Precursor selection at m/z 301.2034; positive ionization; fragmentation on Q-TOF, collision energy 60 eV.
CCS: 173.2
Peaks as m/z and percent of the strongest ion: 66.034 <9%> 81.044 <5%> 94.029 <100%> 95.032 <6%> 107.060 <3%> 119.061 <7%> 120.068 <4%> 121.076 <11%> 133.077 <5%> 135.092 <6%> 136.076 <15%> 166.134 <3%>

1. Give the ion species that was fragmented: [M+H]+
2. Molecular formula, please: C17H24N4O
3. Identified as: N-({5H,6H,7H,8H-imidazo[1,2-a]pyridin-6-yl}methyl)-N-methyl-1-(propan-2-yl)-1H-pyrrole-2-carboxamide
4. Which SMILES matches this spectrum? CC(C)n1cccc1C(=O)N(C)CC1CCc2nccn2C1
